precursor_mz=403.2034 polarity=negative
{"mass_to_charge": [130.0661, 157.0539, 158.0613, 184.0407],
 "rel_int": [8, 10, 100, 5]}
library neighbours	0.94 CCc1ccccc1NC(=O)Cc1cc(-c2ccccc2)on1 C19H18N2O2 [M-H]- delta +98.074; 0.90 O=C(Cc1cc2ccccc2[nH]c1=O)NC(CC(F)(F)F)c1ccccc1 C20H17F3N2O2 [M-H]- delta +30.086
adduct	[M-H]-
candidate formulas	C25H28N2O3 (+1.7 ppm), C16H33N6O2PS (-4.1 ppm), C13H34ClN6O4P (+9.7 ppm); 86 CHNOPSFCl formulas within 10 ppm
formula	C25H28N2O3
fragments	158.0613 C10H8NO-; 157.0539 C10H7NO-; 130.0661 C9H8N-
smiles	O=C(Cc1cc2ccccc2[nH]c1=O)NC(c1ccccc1)C1(CO)CCCCC1
instrument	Bruker timsTOF Pro 2
collision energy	60 eV
ccs	200.8
